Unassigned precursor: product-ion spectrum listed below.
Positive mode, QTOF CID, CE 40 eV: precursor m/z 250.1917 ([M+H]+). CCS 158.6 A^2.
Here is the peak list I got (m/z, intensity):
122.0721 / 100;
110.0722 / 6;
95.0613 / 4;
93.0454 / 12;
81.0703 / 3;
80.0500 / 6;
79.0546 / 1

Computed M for [M+H]+: 250.1917 - 1.0073 = 249.1844
Within 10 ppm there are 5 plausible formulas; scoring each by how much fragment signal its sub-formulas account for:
C14H23N3O +1.2 ppm, 100%
C11H24FN3O2 -3.3 ppm, 92%
C12H28NO2P -5.4 ppm, 92%
C13H28ClNO -6.1 ppm, 85%
C7H20FN9 +7.4 ppm, 2%
Fragments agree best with C14H23N3O, which has 5 rings plus double bonds and a +1.2 ppm error.
Explained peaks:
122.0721 C6H8N3+, loss of C8H16O
110.0722 C5H8N3+, loss of C9H16O
95.0613 C5H7N2+, loss of C9H17NO
93.0454 C5H5N2+, loss of C9H19NO
80.0500 C5H6N+, loss of C9H18N2O
Assign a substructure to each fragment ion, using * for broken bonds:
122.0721 *CNc1nccc(C)n1
110.0722 *Nc1nccc(C)n1
95.0613 *c1nccc(C)n1
93.0454 *c1nccc(C)n1
Verdict: Cc1ccnc(NCC2CCOC2C(C)(C)C)n1 (formula C14H23N3O).
